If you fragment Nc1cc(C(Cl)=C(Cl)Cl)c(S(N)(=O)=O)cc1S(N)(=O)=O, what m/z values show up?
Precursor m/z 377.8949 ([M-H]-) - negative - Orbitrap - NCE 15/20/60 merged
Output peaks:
major (30-100%): 341.9164 [C8H6Cl2N3O4S2-]
moderate (5-30%): 115.0297
minor (0-5%): 74.0031, 79.9807 [H2NO2S-], 106.9956, 135.0018, 142.0406, 241.9786
